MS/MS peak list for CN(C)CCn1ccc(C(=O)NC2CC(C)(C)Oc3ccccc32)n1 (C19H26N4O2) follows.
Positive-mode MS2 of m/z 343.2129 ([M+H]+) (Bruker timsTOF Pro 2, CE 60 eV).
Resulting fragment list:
TALL: m/z 91.0546 105.0703 107.0494 133.0650 146.0729 161.0963
MEDIUM: m/z 119.0495 132.0570
CCS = 194.2
